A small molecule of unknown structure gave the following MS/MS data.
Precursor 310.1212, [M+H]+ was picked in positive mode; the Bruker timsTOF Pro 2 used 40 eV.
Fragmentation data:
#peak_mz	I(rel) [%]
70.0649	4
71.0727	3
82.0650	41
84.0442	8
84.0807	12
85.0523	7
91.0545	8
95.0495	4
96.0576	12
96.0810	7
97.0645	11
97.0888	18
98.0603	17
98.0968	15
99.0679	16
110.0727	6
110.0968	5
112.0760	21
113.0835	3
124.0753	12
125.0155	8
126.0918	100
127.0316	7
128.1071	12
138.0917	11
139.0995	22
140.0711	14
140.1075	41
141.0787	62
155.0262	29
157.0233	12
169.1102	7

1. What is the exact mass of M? 309.1132
2. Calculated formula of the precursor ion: C16H21ClNO3+
3. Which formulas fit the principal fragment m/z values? 141.0787 C7H11NO2+; 126.0918 C7H12NO+; 82.0650 C5H8N+
4. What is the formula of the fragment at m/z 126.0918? C7H12NO+
5. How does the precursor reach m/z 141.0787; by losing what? C9H10ClO
6. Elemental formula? C16H20ClNO3
7. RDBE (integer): 7
8. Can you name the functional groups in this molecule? amide, benzene ring, pyrrolidine, aryl chloride
9. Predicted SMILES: Cc1cc(Cl)ccc1OCC(=O)N1CCC2(CCOC2)C1
